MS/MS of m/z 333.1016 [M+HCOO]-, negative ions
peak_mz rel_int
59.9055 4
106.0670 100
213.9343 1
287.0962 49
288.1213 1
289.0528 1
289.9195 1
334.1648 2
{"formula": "C16H17ClN2O", "fragments": "287.0962 C16H16ClN2O-; 106.0670 C7H8N-", "smiles": "Cc1cnccc1CC(=O)NC(C)c1ccccc1Cl", "name": "N-[(1S)-1-(2-chlorophenyl)ethyl]-2-(3-methylpyridin-4-yl)acetamide", "instrument": "Bruker timsTOF Pro 2", "collision_energy": "20 eV", "ccs": "179.0"}
